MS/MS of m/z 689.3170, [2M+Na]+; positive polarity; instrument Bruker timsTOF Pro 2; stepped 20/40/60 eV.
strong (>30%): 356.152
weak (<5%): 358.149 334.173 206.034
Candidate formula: C16H23N5OS. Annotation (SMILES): Cc1n[nH]c(C)c1NC(=O)CSc1ncc(C(C)C)n1C1CC1.
